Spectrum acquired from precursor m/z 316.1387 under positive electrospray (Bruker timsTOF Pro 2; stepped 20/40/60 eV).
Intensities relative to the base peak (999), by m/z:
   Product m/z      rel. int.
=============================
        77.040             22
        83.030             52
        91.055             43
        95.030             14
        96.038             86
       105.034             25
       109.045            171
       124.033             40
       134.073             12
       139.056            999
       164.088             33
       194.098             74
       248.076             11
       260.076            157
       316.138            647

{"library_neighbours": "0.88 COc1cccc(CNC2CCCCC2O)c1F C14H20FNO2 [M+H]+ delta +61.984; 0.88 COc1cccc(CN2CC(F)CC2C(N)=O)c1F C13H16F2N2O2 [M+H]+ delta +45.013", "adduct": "[M+H]+", "neutral_mass": "315.1304", "candidate_formulas": "C10H26ClN5S2 (-1.2 ppm), C15H22FNO3S (+3.1 ppm), C12H18FN5O4 (-9.1 ppm); 35 CHNOPSFCl formulas within 10 ppm", "formula": "C15H22FNO3S", "fragments": "260.076 C11H15FNO3S+, 194.098 C11H13FNO+, 139.056 C8H8FO+, 109.045 C7H6F+, 96.038 C6H5F+", "rdbe": "5", "smiles": "C(c1cccc(OC)c1F)N1CCC(C)(C)S(=O)(=O)CC1", "name": "4-[(2-fluoro-3-methoxyphenyl)methyl]-7,7-dimethyl-1lambda6,4-thiazepane-1,1-dione"}
